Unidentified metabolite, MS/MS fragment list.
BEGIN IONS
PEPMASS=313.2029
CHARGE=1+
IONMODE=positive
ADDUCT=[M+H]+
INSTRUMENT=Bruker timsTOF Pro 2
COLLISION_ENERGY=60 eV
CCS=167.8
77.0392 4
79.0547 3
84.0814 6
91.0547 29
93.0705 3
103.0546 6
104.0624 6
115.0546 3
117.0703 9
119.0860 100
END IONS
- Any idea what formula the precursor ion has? C18H25N4O+
- What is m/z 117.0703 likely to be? C9H9+
- Notable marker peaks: 91.0547 = benzyl/tropylium; 77.0392 = phenyl
- What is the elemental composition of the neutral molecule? C18H24N4O
- Functional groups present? amide, benzene ring, pyrrolidine
- SMILES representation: c1cc(CCC(=O)N2CCCC2Cn2ccnn2)c(C)cc1C
